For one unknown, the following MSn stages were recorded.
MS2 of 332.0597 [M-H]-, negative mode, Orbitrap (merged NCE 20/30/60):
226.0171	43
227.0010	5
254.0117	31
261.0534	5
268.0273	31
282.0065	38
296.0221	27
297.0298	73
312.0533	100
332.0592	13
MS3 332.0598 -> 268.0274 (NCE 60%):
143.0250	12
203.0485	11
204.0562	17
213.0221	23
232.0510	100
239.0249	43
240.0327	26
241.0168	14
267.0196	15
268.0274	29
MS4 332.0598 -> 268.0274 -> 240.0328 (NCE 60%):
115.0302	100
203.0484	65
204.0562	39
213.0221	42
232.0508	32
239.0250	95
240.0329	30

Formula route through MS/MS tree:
C16H12ClFN3O2- -(C2H5FO)-> C14H7ClN3O- -(CO)-> C13H7ClN3-
1. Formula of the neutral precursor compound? C16H13ClFN3O2
2. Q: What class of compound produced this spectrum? Diazanaphthalenes / Benzodiazines
3. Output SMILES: COc1cc2ncnc(Nc3ccc(Cl)cc3F)c2cc1OC
